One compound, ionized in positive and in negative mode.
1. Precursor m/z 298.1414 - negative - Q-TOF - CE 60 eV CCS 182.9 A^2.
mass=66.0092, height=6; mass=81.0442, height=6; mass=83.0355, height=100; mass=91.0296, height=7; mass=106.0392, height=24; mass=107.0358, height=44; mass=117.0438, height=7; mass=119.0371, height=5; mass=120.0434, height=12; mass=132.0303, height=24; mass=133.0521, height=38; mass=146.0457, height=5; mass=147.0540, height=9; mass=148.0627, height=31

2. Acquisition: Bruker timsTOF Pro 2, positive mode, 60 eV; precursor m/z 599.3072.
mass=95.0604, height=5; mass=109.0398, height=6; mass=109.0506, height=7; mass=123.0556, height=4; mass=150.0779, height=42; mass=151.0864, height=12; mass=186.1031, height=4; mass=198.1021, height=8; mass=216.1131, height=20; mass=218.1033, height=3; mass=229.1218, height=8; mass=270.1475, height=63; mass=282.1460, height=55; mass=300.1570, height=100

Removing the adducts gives 299.1487 from 298.1414 as [M-H]-; 299.1500 from 599.3072 as [2M+H]+.
Q: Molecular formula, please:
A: C14H17N7O
Q: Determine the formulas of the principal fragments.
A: from the [M-H]- precursor, 147.0540 C8H7N2O-; 132.0303 C5H2N5-; 120.0434 C7H6NO-; 117.0438 C7H5N2-; 91.0296 C5H3N2-
Q: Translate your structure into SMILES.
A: Cc1cc(NC2CCOC2c2ccnn2C)n2ncnc2n1
